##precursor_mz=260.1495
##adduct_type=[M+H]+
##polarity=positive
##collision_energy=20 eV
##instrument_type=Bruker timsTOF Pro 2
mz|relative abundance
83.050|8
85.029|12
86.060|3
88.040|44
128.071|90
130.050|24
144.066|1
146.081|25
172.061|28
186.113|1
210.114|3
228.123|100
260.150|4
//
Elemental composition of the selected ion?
C12H22NO5+
The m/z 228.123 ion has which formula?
C11H18NO4+
List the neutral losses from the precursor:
CH4O (methanol) to 228.123
Molecular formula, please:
C12H21NO5
What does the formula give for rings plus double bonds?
3
Predicted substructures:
carboxylic acid; amide; methoxy; morpholine
Enter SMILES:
COC(C)(C)CC(=O)N1CCOC(CC(=O)O)C1
Name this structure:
2-[4-(3-methoxy-3-methylbutanoyl)morpholin-2-yl]acetic acid
